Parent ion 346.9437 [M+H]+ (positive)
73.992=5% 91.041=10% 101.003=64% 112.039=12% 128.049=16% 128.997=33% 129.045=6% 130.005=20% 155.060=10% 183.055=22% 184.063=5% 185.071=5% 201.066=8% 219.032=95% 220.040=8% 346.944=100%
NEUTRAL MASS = 345.9370
FORMULA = C11H8ClIN2O
FRAGMENTS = 220.040 C11H9ClN2O+; 219.032 C11H8ClN2O+; 185.071 C11H9N2O+; 183.055 C11H7N2O+; 155.060 C10H7N2+; 130.005 C5H5ClNO+; 128.997 C5H4ClNO+; 91.041 C6H5N+
GROUPS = pyridine; aryl chloride
SMILES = Cc1nc(I)ccc1Oc1ccnc(Cl)c1
NAME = 3-((2-chloropyridin-4-yl)oxy)-6-iodo-2-methylpyridine
INSTRUMENT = Orbitrap ID-X, MSn scans merged into one pseudo-MS2
COLLISION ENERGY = stepped or merged NCE 20/40/45/60
